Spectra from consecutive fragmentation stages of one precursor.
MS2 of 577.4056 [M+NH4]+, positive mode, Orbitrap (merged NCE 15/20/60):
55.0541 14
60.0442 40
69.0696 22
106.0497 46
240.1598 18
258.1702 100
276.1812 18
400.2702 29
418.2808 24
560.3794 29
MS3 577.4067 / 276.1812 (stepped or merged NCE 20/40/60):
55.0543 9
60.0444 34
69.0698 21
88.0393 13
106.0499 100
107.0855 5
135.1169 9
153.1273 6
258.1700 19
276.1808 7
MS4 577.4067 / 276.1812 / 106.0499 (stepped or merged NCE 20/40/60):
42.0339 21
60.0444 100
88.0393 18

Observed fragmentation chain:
C29H57N2O9+, minus C16H31NO4 gives C13H26NO5+, minus C10H18O2 gives C3H8NO3+
Q: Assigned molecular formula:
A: C29H53NO9
Q: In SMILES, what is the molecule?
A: C(CCCC(CC(=O)NC(CO)C(=O)O)OC(=O)CC(CCC(C)C)OC(=O)CC(O)CCC(C)C)C(C)C
